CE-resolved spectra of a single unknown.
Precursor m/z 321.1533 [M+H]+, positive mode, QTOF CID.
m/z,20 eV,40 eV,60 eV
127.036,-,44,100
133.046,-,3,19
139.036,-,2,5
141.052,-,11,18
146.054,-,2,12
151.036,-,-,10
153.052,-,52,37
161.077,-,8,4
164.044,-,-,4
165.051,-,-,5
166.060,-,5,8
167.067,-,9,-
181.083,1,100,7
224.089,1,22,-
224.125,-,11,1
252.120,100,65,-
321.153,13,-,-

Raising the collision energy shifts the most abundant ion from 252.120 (C14H16F2NO+) to 127.036 (C7H5F2+).
{"fragments": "252.120 C14H16F2NO+, 224.125 C13H16F2N+, 224.089 C12H12F2NO+, 181.083 C11H11F2+, 153.052 C9H7F2+, 141.052 C8H7F2+, 127.036 C7H5F2+", "formula": "C16H18F2N4O", "smiles": "O=C(CCn1ccnn1)N1CCC(c2cccc(F)c2F)CC1"}
